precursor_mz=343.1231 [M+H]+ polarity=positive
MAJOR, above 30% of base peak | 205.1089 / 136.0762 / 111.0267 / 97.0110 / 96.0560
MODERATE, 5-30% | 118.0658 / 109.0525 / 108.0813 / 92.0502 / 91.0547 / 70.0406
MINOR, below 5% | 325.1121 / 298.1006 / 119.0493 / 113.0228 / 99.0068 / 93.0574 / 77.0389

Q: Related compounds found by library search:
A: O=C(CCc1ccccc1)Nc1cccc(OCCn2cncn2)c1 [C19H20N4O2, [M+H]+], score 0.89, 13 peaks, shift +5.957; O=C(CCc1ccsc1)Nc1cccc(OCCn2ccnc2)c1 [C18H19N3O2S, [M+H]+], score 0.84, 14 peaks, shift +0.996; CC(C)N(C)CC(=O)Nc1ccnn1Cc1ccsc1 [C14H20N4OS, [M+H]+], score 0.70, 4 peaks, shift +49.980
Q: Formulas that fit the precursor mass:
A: C13H21ClF2N2O4 (+0.1 ppm), C17H18N4O2S (+2.3 ppm), C9H17ClF2N8O2 (+7.9 ppm), C10H23N4O5PS (+9.2 ppm), C13H20F2O8 (+9.4 ppm); 79 CHNOPSFCl formulas within 10 ppm
Q: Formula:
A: C17H18N4O2S
Q: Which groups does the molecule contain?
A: amide; benzene ring; thiophene
Q: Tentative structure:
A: O=C(CCc1ccsc1)Nc1cccc(OCCn2cncn2)c1
Q: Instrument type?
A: Bruker timsTOF Pro 2
Q: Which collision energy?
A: 40 eV
Q: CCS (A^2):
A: 171.1
